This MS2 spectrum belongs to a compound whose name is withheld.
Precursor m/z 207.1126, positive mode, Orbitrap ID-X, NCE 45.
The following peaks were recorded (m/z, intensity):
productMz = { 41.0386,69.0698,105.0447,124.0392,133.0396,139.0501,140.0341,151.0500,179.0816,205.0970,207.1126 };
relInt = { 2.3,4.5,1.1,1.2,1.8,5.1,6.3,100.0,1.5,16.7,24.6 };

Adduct [M+H]+ -> M = 207.1126 - 1.0073 = 206.1053 Da
Q: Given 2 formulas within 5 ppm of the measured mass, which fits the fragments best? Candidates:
C11H14N2O2 -1.0 ppm, 96%
C6H15ClN6 +3.2 ppm, 5%
Best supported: C11H14N2O2, mass error -1.0 ppm, RDBE 6.
Consistent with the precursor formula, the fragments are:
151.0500 C7H7N2O2+, loss of C4H8
139.0501 C6H7N2O2+, loss of C5H8
69.0698 C5H9+, loss of C6H6N2O2
Hence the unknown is CC1CCN(c2cc(C(=O)O)ccn2)C1, corresponding to C11H14N2O2.
